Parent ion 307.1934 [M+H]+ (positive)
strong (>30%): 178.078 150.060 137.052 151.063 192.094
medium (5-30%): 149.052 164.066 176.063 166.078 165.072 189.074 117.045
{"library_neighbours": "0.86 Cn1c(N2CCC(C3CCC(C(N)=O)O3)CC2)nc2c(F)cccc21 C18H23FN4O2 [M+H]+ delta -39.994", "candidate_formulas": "C15H30O4S (-1.2 ppm), C16H23FN4O (+1.7 ppm), C16H31FS2 (+3.3 ppm), C13H27FN4OS (-9.3 ppm); 16 CHNOPSFCl formulas within 10 ppm", "formula": "C16H23FN4O", "groups": "alcohol, tertiary amine, benzene ring, imidazole, aryl fluoride", "smiles": "CC(CO)N1CCCN(c2nc3c(F)cccc3n2C)CC1", "name": "2-[4-(4-fluoro-1-methyl-1H-1,3-benzodiazol-2-yl)-1,4-diazepan-1-yl]propan-1-ol", "instrument": "Bruker timsTOF Pro 2", "collision_energy": "60 eV", "ccs": "166.7"}
